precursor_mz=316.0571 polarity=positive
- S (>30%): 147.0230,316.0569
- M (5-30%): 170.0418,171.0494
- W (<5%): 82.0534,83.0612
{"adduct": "[M+H]+", "candidate_formulas": "C13H15FNO3PS (+1.3 ppm), C7H15ClFN7S2 (-1.5 ppm), C12H11F2N3O3S (+2.9 ppm), C17H14ClNOS (+4.3 ppm), C11H14Cl2F3N3 (-5.9 ppm); 71 CHNOPSFCl formulas within 10 ppm", "formula": "C12H11F2N3O3S", "rdbe": "8", "smiles": "Cc1[nH]ncc1S(=O)(=O)N1CCOc2cc(F)c(F)cc21", "instrument": "Bruker timsTOF Pro 2", "collision_energy": "20 eV", "ccs": "168.2"}
